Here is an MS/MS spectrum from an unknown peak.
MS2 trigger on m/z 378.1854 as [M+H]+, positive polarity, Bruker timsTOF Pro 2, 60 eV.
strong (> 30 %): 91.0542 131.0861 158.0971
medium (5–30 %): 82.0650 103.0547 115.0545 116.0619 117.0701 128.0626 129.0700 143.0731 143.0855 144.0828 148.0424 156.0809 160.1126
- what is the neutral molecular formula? C19H27N3O3S
- Proposed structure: CCS(=O)(=O)N1CCC(c2ccccc2)(c2nc(C(C)(C)C)no2)CC1
